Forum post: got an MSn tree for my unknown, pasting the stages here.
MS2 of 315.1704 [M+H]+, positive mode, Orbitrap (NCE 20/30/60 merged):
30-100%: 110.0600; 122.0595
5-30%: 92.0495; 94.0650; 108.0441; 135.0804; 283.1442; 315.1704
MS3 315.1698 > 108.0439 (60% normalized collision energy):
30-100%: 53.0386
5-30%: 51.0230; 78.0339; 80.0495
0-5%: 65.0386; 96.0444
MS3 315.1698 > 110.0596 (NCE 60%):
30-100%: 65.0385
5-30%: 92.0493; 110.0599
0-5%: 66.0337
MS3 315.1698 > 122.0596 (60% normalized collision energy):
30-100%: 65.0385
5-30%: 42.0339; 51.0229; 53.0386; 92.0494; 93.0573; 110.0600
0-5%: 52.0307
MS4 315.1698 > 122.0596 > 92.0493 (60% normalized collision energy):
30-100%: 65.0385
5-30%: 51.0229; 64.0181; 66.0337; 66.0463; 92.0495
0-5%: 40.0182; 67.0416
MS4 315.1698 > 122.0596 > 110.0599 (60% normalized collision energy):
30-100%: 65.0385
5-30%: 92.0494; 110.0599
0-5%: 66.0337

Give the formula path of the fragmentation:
C18H23N2O3+ -(C12H17NO2)-> C6H6NO+
C18H23N2O3+ -(C12H15NO2)-> C6H8NO+
C18H23N2O3+ -(C11H15NO2)-> C7H8NO+ -(CH2O)-> C6H6N+
C18H23N2O3+ -(C11H15NO2)-> C7H8NO+ -(C)-> C6H8NO+
1. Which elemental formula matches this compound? C18H22N2O3
2. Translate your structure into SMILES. COc1cccc(CCC(=O)N(C)Cc2cccnc2OC)c1
3. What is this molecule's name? 3-(3-METHOXYPHENYL)-N-[(2-METHOXYPYRIDIN-3-YL)METHYL]-N-METHYLPROPANAMIDE
